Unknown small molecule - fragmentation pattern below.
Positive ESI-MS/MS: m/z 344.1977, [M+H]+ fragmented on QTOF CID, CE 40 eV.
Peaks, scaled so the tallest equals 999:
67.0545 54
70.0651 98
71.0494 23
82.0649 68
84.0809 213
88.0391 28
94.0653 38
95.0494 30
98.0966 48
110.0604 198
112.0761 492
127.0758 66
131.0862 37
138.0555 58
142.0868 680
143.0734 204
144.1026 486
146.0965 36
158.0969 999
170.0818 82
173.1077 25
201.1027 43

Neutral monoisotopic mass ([M+H]+): 344.1977 - 1.0073 = 343.1904 Da
Filtering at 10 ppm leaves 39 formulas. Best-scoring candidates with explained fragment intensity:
C19H25N3O3 +2.4 ppm, 98%
C10H30N7O2PS -4.4 ppm, 85%
C13H26N7O2P +5.4 ppm, 94%
C12H22FN9O2 +6.9 ppm, 94%
Most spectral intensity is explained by C19H25N3O3; it sits at +2.4 ppm with RDBE 9.
Main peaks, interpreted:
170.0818 C8H12NO3+, loss of C11H14N2
158.0969 C11H12N+, loss of C8H14N2O3
144.1026 C7H14NO2+, loss of C12H12N2O
143.0734 C10H9N+, loss of C9H17N2O3
142.0868 C7H12NO2+, loss of C12H14N2O
112.0761 C6H10NO+, loss of C13H16N2O2
110.0604 C6H8NO+, loss of C13H18N2O2
84.0809 C5H10N+, loss of C14H16N2O3; tetrahydropyridinium (piperidine type)
70.0651 C4H8N+, loss of C15H18N2O3
Assign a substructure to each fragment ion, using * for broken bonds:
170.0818 *C(=O)N1CCC(C(=O)OC)CC1
158.0969 *CCc1c[nH]c2c(C)cccc12
144.1026 *N1CCC(C(=O)OC)CC1
143.0734 *Cc1c[nH]c2c(C)cccc12
Everything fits methyl 1-{[2-(7-methyl-1H-indol-3-yl)ethyl]carbamoyl}piperidine-4-carboxylate, C19H25N3O3, SMILES c1[nH]c2c(C)cccc2c1CCNC(=O)N1CCC(C(=O)OC)CC1.
